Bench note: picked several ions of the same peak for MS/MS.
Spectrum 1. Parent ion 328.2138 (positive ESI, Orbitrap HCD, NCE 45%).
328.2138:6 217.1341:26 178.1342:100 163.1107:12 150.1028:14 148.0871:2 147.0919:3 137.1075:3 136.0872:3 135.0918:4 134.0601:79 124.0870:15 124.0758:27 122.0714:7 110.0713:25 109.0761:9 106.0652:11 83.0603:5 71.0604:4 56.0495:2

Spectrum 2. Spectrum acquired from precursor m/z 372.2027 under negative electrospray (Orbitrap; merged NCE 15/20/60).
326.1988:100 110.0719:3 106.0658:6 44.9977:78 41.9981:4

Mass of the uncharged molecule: 327.2065 from 328.2138 as [M+H]+; 327.2045 from 372.2027 as [M+HCOO]-.
Question: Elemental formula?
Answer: C18H25N5O
Question: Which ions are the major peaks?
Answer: from the [M+H]+ precursor, 217.1341 C13H17N2O+; 178.1342 C10H16N3+; 134.0601 C8H8NO+; 124.0870 C6H10N3+; 110.0713 C5H8N3+
Question: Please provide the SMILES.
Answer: CCc1cncc(C(=O)NC2CCCN(c3cc(C)nn3C)C2)c1
